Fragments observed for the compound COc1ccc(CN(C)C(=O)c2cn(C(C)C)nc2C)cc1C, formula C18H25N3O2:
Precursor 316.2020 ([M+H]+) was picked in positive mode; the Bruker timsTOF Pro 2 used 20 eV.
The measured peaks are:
MAJOR (over 30%): 135.0810 [C9H11O+] 316.2027 [C18H26N3O2+]. MODERATE (5 to 30%): 151.0868 [C8H11N2O+] 274.1555 [C15H20N3O2+]. MINOR (up to 5%): 109.0402 [C5H5N2O+].
